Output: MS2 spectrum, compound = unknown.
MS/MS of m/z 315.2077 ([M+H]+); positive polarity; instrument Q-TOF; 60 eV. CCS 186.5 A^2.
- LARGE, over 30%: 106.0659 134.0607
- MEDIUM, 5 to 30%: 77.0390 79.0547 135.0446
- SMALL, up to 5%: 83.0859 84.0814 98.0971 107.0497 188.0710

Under [M+H]+, neutral M equals 315.2077 - 1.0073 = 314.2004 Da.
My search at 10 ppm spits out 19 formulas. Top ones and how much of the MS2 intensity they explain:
C16H27FN2O3 -0.5 ppm, 40%
C19H26N2O2 +3.2 ppm, 100%
C14H27ClN6 +5.9 ppm, 93%
C12H23FN8O +8.1 ppm, 92%
The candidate C19H26N2O2 wins on explained fragment intensity; error +3.2 ppm, RDBE 8.
Fragment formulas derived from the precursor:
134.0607 C8H8NO+, loss of C11H19NO
106.0659 C7H8N+, loss of C12H19NO2
98.0971 C6H12N+, loss of C13H15NO2
79.0547 C6H7+, loss of C13H20N2O2
77.0390 C6H5+, loss of C13H22N2O2; phenyl
We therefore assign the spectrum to Cc1cc(C(=O)N2CCCC(C)C2)ccc1NC(=O)C1CCC1, a compound of formula C19H26N2O2.
